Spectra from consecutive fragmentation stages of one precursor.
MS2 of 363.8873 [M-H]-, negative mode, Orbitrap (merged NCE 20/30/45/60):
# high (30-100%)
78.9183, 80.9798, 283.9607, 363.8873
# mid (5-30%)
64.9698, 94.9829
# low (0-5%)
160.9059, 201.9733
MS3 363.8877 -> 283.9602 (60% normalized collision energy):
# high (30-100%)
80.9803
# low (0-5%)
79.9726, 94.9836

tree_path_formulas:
C11H8BrClNO2S2- -(BrH)-> C11H7ClNO2S2-
Give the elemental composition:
C11H9BrClNO2S2
Give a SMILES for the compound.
O=S(=O)(NCc1ccc(Cl)cc1)c1ccc(Br)s1
